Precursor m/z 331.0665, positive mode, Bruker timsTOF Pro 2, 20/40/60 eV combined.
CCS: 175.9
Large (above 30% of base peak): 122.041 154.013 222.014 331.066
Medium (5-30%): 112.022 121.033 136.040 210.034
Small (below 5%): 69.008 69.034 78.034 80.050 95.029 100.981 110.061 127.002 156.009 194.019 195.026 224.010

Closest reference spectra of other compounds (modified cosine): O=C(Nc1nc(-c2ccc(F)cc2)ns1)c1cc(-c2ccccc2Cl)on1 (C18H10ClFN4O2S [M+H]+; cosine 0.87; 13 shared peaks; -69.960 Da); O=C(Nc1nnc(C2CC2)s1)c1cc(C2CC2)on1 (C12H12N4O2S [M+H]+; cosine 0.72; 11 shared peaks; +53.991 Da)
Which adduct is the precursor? [M+H]+
Assigned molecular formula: C15H11FN4O2S
2D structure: O=C(Nc1nc(-c2ccc(F)cc2)ns1)c1cc(C2CC2)on1
